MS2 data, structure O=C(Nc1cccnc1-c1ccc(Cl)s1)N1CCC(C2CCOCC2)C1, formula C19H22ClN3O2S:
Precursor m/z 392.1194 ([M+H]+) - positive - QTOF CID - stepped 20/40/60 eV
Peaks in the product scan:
HIGH, 30-100%: [202.020 236.989 392.120]
MID, 5-30%: [156.139 174.025 218.978]
Ion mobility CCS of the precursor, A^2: 196.6
